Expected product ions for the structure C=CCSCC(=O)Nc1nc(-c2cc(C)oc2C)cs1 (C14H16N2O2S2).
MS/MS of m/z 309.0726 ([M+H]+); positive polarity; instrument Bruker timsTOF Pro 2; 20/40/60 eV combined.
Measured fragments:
ProductMz,abundance,Ion
77.039,5,C6H5+
91.054,8,
94.065,16,
111.026,12,
118.065,7,
136.076,5,
150.037,7,C8H8NS+
151.033,14,C7H7N2S+
152.040,34,C7H8N2S+
153.046,26,
154.044,5,
177.049,7,C9H9N2S+
194.051,16,C9H10N2OS+
195.059,70,C9H11N2OS+
212.020,13,
225.015,5,C9H9N2OS2+
239.031,22,C10H11N2OS2+
267.026,100,C11H11N2O2S2+
269.022,11,
309.073,36,C14H17N2O2S2+
